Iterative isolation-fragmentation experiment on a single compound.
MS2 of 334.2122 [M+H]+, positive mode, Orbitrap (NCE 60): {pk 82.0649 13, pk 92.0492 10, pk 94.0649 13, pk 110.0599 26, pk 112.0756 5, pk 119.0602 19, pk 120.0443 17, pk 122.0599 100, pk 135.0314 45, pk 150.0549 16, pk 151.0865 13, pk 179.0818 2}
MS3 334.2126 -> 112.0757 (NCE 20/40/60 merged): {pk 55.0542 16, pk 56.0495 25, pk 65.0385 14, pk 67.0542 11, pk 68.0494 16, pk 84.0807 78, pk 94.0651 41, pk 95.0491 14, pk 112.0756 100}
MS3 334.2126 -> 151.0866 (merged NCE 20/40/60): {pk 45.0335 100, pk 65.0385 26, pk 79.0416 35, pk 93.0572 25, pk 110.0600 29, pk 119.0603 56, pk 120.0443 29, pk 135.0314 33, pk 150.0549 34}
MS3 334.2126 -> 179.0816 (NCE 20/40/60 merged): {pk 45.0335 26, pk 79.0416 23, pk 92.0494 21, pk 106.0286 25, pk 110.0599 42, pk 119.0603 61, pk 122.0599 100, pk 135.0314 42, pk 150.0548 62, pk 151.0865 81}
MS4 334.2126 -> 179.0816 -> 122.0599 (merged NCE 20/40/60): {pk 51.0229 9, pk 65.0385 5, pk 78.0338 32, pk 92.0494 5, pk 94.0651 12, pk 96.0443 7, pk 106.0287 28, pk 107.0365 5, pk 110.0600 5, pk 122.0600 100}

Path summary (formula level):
C18H28N3O3+ -(C12H18N2O2)-> C6H10NO+
C18H28N3O3+ -(C10H17NO2)-> C8H11N2O+
C18H28N3O3+ -(C9H17NO)-> C9H11N2O2+ -(C2H3NO)-> C7H8NO+
1. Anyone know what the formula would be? C18H27N3O3
2. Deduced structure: C1(CNC2(CO)CCN(C(C(=O)OC)c3cccnc3)CC2)CC1
